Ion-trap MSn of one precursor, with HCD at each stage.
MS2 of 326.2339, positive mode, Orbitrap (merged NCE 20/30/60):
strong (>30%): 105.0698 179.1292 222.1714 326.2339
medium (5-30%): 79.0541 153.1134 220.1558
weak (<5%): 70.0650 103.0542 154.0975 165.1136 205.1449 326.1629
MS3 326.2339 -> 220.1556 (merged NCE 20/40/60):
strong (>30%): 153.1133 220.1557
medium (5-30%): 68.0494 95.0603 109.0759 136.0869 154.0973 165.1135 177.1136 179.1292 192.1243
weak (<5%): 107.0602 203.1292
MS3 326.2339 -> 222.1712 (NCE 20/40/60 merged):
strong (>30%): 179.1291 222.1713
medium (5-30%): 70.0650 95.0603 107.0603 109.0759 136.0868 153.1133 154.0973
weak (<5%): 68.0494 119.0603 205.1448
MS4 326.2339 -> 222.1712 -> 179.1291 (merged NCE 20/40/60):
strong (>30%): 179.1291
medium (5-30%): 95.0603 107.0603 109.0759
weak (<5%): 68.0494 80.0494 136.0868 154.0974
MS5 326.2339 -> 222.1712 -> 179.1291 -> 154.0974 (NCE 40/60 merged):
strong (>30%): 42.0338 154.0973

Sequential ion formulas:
C19H28N5+ -(C8H10)-> C11H18N5+
C19H28N5+ -(C8H8)-> C11H20N5+ -(C2H5N)-> C9H15N4+
Q: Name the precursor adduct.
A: [M+H]+
Q: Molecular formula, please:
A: C19H27N5
Q: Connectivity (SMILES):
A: Cc1cc(N(C)C)nc(N2CCN(C(C)c3ccccc3)CC2)n1
